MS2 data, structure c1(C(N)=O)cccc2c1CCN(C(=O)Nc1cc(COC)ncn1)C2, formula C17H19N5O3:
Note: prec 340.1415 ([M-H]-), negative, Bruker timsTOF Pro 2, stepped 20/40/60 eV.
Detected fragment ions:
340.1422: 21 C17H18N5O3- | 297.1362: 11 C16H17N4O2- | 201.0671: 13 C11H9N2O2- | 175.0865: 3 C10H11N2O- | 158.0609: 6 C10H8NO- | 138.0676: 100 C6H8N3O- | 108.0576: 17 C5H6N3- | 107.0499: 14
Ion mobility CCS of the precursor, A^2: 186.4
